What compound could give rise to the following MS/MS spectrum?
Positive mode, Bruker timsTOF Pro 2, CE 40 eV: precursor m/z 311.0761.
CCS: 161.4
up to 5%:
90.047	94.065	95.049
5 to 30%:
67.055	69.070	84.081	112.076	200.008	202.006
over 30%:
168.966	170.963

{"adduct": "[M+H]+", "formula": "C14H19BrN2O", "smiles": "CN(Cc1ccccc1Br)C(=O)C1CCCC1N"}
